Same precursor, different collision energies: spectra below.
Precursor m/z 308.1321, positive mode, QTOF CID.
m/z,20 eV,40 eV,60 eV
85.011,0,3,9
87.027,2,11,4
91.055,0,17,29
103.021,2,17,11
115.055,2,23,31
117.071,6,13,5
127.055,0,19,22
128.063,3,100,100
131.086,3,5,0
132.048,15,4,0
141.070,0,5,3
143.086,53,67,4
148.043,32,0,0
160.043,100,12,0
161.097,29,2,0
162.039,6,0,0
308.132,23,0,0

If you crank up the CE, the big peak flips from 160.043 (C6H10NO2S+) to 128.063 (C10H8+).
Question: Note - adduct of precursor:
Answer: [M+H]+
Question: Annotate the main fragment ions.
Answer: 161.097 C11H13O+; 160.043 C6H10NO2S+; 148.043 C5H10NO2S+; 143.086 C11H11+; 132.048 C5H10NOS+; 128.063 C10H8+; 127.055 C10H7+; 117.071 C9H9+
Question: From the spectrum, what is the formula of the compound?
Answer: C16H21NO3S
Question: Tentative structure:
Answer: O=C(NCC1CCOC1c1ccccc1)C1(O)CCSC1
Question: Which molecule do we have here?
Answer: 3-hydroxy-N-{[(2R,3S)-2-phenyloxolan-3-yl]methyl}thiolane-3-carboxamide
